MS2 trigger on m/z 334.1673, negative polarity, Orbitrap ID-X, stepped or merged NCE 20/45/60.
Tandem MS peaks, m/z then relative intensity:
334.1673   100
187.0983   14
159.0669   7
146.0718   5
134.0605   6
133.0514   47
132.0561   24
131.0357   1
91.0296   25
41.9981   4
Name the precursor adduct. [M-H]-
Interpret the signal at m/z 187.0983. C10H11N4-
Loss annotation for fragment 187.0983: C9H9NO
Hallmark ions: 41.9981 = cyanate
Elemental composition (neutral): C19H21N5O
Sum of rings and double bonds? 12
What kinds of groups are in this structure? amide, aniline nitrogen, benzene ring, piperidine
What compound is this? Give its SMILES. Cc1ccc(C(=O)N2CCC(Nc3ncnn4cccc34)CC2)cc1
